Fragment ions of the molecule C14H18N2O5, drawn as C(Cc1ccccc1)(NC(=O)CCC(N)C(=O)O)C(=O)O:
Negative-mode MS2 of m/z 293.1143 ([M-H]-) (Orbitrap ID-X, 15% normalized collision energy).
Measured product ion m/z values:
major [over 30%] | 128.035, 275.102, 293.113
moderate [5 to 30%] | 164.071, 257.092, 127.051
